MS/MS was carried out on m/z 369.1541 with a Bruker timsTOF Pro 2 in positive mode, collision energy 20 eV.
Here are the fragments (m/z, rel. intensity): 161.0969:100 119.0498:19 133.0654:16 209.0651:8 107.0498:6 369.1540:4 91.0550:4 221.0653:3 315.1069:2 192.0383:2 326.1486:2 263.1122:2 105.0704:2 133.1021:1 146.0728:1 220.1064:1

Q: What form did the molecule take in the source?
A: [M+H]+
Q: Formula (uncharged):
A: C17H19F3N4O2
Q: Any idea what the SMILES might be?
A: O=C(NCc1ccccc1OC1CCC1)Nc1ccn(CC(F)(F)F)n1
